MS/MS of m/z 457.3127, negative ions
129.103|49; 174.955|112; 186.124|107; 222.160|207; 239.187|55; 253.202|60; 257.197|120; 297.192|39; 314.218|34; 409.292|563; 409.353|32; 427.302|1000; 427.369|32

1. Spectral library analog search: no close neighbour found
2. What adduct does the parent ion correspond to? [M-H]-
3. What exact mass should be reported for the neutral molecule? 458.3217
4. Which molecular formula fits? C21H42N6O5
5. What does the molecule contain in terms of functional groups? amide; alcohol; primary amine
6. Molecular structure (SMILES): CC(C)CC(N)C(=O)NC(CO)C(=O)NC(CCCCN)C(=O)NC(CC(C)C)C(N)=O
7. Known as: LSKL, Inhibitor of Thrombospondin (TSP-1)
8. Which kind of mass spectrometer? Orbitrap ID-X
9. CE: NCE 30
